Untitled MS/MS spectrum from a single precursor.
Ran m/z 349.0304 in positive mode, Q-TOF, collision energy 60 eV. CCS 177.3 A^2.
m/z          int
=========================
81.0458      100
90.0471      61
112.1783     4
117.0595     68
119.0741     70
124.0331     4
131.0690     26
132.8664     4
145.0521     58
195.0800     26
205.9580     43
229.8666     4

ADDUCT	[M+H]+
FORMULA	C14H13BrN4O2
GROUPS	amide; benzene ring; pyrazole; aryl bromide
SMILES	O=C(NCc1cc[nH]n1)C(=O)N1CCc2ccc(Br)cc21
